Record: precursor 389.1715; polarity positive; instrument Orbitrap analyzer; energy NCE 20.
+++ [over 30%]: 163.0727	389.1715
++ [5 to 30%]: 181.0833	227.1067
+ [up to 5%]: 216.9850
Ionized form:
[M+Na]+
Theoretical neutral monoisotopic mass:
366.1831
Candidate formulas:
C17H27N4O3P (+0.6 ppm), C18H35ClOS2 (+1.3 ppm), C24H27FS (+1.4 ppm), C11H27ClN10S (-1.8 ppm), C23H26O4 (-2.3 ppm); 33 CHNOPSFCl formulas within 5 ppm
Candidate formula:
C23H26O4
Which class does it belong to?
Organoheterocyclic compounds > Benzopyrans > 1-benzopyrans
Can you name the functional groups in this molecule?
ketone; benzene ring
2D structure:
CC1(C)CC(=O)C(C2C3=C(CC(C)(C)CC3=O)Oc3ccccc32)C(=O)C1
